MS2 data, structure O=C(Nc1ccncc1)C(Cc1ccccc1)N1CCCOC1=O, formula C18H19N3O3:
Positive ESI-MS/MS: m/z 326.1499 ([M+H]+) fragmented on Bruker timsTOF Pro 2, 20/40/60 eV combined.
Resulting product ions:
idx	m/z (Th)	I	label
1	204.1025	1.00	C12H14NO2+
2	160.1129	0.49	C11H14N+
3	326.1508	0.32	C18H20N3O3+
4	95.0608	0.30	C5H7N2+
5	232.0975	0.26	C13H14NO3+
6	105.0703	0.24	C8H9+
7	91.0546	0.12	C7H7+
8	118.0656	0.11	C8H8N+
9	130.0659	0.09	C9H8N+
10	128.0626	0.07	C10H8+
11	132.0811	0.07	C9H10N+
12	103.0548	0.05	C8H7+
13	131.0753	0.05	C9H9N+
14	121.0401	0.05	C6H5N2O+
